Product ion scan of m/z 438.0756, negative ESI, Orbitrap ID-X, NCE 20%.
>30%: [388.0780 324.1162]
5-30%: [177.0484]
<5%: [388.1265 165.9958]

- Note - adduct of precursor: [M-H]-
- Possible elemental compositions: C16H23ClF5NOS2 (-0.2 ppm), C13H22Cl2F3N5O2S (+1.2 ppm), C19H19F2N3O3S2 (-1.6 ppm), C13H19ClFN7O5S (-2.8 ppm), C17H20ClF2NO8 (-3.8 ppm); 143 CHNOPSFCl formulas within 5 ppm
- From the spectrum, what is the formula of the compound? C19H19F2N3O3S2
- MS2 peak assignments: 388.0780 C18H18N3O3S2-
- Structure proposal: Cc1nn(CCNC(=O)c2ccccc2S(=O)(=O)C(F)F)c(C)c1-c1ccsc1
